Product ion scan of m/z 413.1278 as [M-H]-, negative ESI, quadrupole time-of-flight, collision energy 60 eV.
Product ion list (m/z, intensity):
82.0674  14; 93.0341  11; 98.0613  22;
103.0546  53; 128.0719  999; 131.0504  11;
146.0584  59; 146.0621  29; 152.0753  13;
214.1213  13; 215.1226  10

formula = C22H23ClN2O4
smiles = O=C(O)C1(C)CCN(C(=O)CC(NC(=O)c2ccccc2Cl)c2ccccc2)C1
